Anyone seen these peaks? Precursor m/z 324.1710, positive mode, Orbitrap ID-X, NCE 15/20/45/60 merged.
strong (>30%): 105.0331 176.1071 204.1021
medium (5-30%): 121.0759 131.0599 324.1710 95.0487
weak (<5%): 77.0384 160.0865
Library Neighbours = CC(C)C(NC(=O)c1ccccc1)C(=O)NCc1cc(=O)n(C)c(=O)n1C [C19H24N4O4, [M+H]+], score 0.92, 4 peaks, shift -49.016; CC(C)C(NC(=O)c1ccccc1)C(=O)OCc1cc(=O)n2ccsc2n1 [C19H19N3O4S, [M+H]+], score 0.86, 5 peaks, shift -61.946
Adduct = [M+H]+
Neutral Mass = 323.1634
Candidate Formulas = C19H21N3O2 (+1.1 ppm), C17H26NO3P (-4.0 ppm), C18H26ClNO2 (-4.6 ppm); 15 CHNOPSFCl formulas within 5 ppm
Formula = C19H21N3O2
Fragments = 204.1021 C12H14NO2+; 176.1071 C11H14NO+; 131.0599 C8H7N2+; 121.0759 C7H9N2+; 105.0331 C7H5O+
Diagnostic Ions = 105.0331 = benzoyl; 77.0384 = phenyl
Groups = amide, benzene ring
Smiles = CC(C)C(NC(=O)c1ccccc1)C(=O)NN=Cc1ccccc1
